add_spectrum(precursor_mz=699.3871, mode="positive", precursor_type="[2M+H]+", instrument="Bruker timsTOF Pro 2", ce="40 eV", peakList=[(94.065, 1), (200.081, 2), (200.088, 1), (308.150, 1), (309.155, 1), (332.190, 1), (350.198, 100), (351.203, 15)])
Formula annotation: C20H23N5O
Which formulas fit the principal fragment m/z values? 350.198 C20H24N5O+
Structure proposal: C(=O)(c1cccc(Nc2cnn(C)c2)c1)N(Cc1cccnc1)C(C)C
